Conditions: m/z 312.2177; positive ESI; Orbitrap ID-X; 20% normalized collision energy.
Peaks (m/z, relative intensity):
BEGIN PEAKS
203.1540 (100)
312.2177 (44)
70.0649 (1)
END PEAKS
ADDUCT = [M+H]+
FORMULA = C18H25N5
GROUPS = tertiary amine, aniline nitrogen, benzene ring, piperazine
SMILES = Cc1cccc(N2CCN(Cc3nnc4n3CCC4)CC2)c1C
